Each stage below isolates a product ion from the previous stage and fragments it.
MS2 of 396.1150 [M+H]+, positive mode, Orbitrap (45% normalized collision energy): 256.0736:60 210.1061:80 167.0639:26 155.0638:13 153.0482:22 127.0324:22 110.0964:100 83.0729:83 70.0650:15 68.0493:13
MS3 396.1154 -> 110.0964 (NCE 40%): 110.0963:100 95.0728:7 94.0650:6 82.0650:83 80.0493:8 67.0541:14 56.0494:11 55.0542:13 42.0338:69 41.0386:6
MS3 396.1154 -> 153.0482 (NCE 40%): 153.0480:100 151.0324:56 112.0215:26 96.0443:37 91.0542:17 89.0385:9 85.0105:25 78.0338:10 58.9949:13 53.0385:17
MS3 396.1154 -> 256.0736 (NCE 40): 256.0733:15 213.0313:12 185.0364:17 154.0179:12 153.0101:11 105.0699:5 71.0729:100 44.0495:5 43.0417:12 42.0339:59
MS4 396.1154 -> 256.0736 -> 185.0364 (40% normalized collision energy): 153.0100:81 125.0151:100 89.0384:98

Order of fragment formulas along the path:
C18H23ClN3O3S+ -(C11H11ClN2O3S)-> C7H12N+
C18H23ClN3O3S+ -(C11H14ClNO3)-> C7H9N2S+
C18H23ClN3O3S+ -(C6H8N2S)-> C12H15ClNO3+ -(C3H5NO)-> C9H10ClO2+
1. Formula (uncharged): C18H22ClN3O3S
2. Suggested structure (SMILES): COC(=O)c1ccc(OCCN2CCCC(c3nnc(C)s3)C2)c(Cl)c1
